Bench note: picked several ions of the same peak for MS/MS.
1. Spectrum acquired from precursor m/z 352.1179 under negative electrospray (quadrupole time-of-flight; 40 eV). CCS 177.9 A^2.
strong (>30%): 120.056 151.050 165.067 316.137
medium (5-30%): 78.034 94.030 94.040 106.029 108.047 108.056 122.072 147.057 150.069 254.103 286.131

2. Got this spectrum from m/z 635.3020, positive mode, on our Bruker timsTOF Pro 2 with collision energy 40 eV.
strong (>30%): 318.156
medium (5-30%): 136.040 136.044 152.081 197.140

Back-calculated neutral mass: 317.1485 from 352.1179 as [M+Cl]-; 317.1474 from 635.3020 as [2M+H]+.
{"formula": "C15H19N5O3", "fragments": "from the [2M+H]+ precursor, 318.156 C15H20N5O3+, 152.081 C7H10N3O+, 136.040 C7H6NO2+", "smiles": "COc1ncccc1C(=O)N(C)CC1OCCC1c1ncn[nH]1"}
